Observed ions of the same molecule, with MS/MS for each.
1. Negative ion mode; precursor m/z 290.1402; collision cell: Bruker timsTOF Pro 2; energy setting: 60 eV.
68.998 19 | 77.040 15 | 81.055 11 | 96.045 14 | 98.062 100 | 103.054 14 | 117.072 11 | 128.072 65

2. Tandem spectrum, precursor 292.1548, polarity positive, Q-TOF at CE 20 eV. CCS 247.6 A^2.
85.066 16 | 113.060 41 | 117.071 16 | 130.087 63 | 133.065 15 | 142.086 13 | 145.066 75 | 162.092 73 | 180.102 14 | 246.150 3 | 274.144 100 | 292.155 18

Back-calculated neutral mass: 291.1475 from 290.1402 as [M-H]-, 291.1475 from 292.1548 as [M+H]+.
formula: C16H21NO4
fragments: from the [M+H]+ precursor, 274.144 C16H20NO3+; 162.092 C10H12NO+; 145.066 C10H9O+; 130.087 C6H12NO2+; 113.060 C6H9O2+
name: 2-benzyl-3-[(oxan-3-yl)formamido]propanoic acid
smiles: c1cccc(CC(CNC(=O)C2CCCOC2)C(=O)O)c1
